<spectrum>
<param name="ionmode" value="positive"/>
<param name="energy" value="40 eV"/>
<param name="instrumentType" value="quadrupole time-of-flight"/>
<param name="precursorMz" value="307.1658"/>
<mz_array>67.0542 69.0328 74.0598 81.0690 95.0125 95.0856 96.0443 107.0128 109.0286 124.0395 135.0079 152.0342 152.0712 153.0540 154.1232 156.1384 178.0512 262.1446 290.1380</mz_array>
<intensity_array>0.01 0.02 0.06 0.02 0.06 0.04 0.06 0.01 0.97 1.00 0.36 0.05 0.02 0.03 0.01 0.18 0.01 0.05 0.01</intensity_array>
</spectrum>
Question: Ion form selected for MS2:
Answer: [M+H]+
Question: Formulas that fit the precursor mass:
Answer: C16H22N2O4 (+1.8 ppm), C14H24F2N2OS (+2.6 ppm), C11H23ClN6O2 (+4.6 ppm), C14H27FN2S2 (-4.7 ppm); 25 CHNOPSFCl formulas within 10 ppm
Question: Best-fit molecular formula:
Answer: C16H22N2O4
Question: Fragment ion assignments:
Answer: 156.1384 C9H18NO+; 152.0342 C7H6NO3+; 135.0079 C7H3O3+; 124.0395 C6H6NO2+; 109.0286 C6H5O2+; 96.0443 C5H6NO+; 95.0125 C5H3O2+; 74.0598 C3H8NO+
Question: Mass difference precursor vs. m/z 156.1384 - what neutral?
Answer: C7H5NO3
Question: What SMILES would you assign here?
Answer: NC(=O)Cc1occc1C(=O)N1CCOCC(C2CCC2)C1
